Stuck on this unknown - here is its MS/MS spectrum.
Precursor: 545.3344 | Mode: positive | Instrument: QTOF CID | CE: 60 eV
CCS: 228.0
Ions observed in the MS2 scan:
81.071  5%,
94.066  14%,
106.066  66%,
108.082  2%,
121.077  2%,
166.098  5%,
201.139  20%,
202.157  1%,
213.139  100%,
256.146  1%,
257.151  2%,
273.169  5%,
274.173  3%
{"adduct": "[2M+H]+", "formula": "C15H20N4O", "smiles": "c1cc(NC2CCCC(C#N)C2)ccc1CNC(N)=O"}
